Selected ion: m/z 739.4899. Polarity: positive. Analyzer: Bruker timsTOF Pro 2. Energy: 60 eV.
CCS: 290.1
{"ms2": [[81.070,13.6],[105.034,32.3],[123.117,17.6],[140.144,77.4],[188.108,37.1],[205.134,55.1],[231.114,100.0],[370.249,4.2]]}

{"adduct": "[2M+H]+", "formula": "C22H31N3O2", "diagnostic_ions": "105.034 = benzoyl", "name": "1-(1-benzoylpiperidin-4-yl)-3-[(1R,2S)-2-cyclohexylcyclopropyl]urea", "smiles": "O=C(NC1CCN(C(=O)c2ccccc2)CC1)NC1CC1C1CCCCC1"}
